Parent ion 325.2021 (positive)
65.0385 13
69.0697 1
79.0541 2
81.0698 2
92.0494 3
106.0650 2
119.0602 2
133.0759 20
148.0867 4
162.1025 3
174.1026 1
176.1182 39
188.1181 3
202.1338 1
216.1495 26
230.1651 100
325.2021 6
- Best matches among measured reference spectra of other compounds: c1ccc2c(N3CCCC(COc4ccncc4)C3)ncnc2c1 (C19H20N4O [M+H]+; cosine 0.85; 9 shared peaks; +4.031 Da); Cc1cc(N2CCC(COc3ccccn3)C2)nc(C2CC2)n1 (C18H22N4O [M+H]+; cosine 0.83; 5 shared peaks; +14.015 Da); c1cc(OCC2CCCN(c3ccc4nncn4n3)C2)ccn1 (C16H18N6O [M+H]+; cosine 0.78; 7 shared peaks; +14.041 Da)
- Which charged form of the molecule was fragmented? [M+H]+
- Neutral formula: C19H24N4O
- What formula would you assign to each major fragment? 230.1651 C14H20N3+, 216.1495 C13H18N3+, 176.1182 C10H14N3+
- Structural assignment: O(CC1CCCN(c2nc(C)nc3c2CCC3)C1)c1ccncc1
- Instrument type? Orbitrap ID-X, MSn scans merged into one pseudo-MS2
- Energy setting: merged NCE 20/30/40/60
